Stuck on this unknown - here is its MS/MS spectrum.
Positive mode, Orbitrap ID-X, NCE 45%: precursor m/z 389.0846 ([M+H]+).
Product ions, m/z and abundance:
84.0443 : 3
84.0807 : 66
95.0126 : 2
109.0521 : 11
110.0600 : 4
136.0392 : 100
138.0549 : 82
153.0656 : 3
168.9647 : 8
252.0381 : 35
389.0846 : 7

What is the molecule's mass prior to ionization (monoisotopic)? 388.0786
Report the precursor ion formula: C19H22BrN2O2+
Peak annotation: 252.0381 C12H15BrN+, 168.9647 C7H6Br+, 138.0549 C7H8NO2+, 136.0392 C7H6NO2+, 110.0600 C6H8NO+, 109.0521 C6H7NO+, 84.0807 C5H10N+
m/z 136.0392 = C7H6NO2+
Precursor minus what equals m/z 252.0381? C7H7NO2
Any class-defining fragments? 84.0807 = tetrahydropyridinium (piperidine type)
Molecular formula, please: C19H21BrN2O2
Double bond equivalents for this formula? 10
Which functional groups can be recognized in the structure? amide; benzene ring; pyridine; piperidine; aryl bromide
Elucidated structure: Cn1cc(C(=O)N2CCCCC2Cc2ccccc2Br)ccc1=O
